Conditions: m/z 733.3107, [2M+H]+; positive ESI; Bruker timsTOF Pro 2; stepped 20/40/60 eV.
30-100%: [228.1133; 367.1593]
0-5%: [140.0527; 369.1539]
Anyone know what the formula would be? C20H22N4OS
Which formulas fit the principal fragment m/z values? 367.1593 C20H23N4OS+, 228.1133 C13H14N3O+
Calculate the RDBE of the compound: 12
Which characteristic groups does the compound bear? urea, benzene ring, thiophene, pyrazole
Which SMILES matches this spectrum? c1(C)c(NC(=O)N2CCc3sccc3C2)cnn1-c1cc(C)ccc1C
